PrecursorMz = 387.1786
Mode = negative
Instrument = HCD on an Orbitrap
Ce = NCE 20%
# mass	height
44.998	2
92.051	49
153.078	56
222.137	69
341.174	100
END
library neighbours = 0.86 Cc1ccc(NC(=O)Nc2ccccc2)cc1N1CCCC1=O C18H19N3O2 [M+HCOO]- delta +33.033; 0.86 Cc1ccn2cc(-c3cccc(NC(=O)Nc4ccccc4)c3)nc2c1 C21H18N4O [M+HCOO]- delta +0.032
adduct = [M+HCOO]-
formula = C17H22N6O2
fragments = 341.174 C17H21N6O2-; 222.137 C10H16N5O-; 92.051 C6H6N-
groups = urea, benzene ring, morpholine, pyrimidine
smiles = CN(C)c1nc(N2CCOCC2)ncc1NC(=O)Nc1ccccc1
